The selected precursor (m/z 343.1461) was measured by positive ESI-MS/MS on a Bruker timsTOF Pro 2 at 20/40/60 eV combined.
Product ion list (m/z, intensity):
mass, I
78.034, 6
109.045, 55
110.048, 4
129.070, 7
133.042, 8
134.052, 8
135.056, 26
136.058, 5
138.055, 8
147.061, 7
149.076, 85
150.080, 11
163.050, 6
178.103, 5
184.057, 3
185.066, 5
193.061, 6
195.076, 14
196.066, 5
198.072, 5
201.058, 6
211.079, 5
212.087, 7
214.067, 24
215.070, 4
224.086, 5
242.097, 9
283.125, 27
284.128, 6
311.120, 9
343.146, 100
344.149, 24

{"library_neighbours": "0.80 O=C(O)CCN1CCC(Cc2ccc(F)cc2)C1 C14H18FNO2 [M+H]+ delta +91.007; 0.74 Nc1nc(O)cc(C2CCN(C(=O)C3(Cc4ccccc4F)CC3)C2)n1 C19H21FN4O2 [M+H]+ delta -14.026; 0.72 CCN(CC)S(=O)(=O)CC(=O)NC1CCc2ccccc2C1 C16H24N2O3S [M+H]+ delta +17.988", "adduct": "[M+H]+", "formula": "C19H19FN2O3", "fragments": "311.120 C18H16FN2O2+; 283.125 C17H16FN2O+; 195.076 C9H11N2O3+; 149.076 C10H10F+; 109.045 C7H6F+", "groups": "ester; amide; methoxy; benzene ring; pyridine; aryl fluoride", "smiles": "COC(=O)c1cc(C(=O)N(C)C(c2ccc(F)cc2)C2CC2)ccn1"}
